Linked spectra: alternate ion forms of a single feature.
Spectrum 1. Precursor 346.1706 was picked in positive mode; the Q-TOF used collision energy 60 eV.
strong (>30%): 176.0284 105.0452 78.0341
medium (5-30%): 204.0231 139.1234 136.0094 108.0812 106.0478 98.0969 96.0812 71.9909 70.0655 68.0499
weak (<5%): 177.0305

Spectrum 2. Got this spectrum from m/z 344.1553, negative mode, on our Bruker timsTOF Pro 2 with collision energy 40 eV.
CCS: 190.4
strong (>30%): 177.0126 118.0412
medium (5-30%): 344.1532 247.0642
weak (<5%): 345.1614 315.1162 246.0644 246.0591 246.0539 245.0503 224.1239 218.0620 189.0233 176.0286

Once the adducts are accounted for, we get 345.1633 from 346.1706 as [M+H]+, 345.1626 from 344.1553 as [M-H]-.
- Give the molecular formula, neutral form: C17H23N5OS
- Exercise: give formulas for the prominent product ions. from the [M+H]+ precursor, 176.0284 C8H6N3S+, 136.0094 C6H4N2S+, 98.0969 C6H12N+, 78.0341 C5H4N+, 70.0655 C4H8N+
- SMILES: CCN1CCC(N(CC)C(=O)c2csc(Nc3ccccn3)n2)C1
